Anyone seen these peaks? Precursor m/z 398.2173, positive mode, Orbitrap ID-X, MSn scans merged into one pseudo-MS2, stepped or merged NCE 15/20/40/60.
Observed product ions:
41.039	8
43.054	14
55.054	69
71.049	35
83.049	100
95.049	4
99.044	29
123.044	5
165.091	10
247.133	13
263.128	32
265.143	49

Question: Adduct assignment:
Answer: [M+NH4]+
Question: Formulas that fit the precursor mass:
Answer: C20H28O7 (-0.1 ppm), C16H25ClN8O (-1.3 ppm), C15H28F4O6 (+3.3 ppm), C18H34Cl2N2S (+3.9 ppm); 38 CHNOPSFCl formulas within 5 ppm
Question: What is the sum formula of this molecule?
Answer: C20H28O7
Question: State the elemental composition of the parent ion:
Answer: C20H32NO7+
Question: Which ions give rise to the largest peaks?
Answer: 265.143 C15H21O4+; 263.128 C15H19O4+; 247.133 C15H19O3+; 99.044 C5H7O2+; 83.049 C5H7O+; 71.049 C4H7O+; 55.054 C4H7+; 43.054 C3H7+
Question: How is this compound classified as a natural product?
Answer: Terpenoids > Sesquiterpenoids > Germacrane sesquiterpenoids
Question: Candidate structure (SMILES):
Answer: CC=C(C)C(=O)OC1C=C(CO)C(=O)C(OC(=O)C(C)=CCO)C1C(C)C
Question: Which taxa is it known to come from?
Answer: Sphaeranthus confertifolius
